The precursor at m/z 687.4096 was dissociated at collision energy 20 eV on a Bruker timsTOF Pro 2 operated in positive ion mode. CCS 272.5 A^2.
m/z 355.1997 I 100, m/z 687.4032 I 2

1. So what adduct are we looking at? [2M+Na]+
2. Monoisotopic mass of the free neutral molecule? 332.2100
3. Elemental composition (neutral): C19H28N2O3
4. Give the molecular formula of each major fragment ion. 355.1997 C19H28N2NaO3+
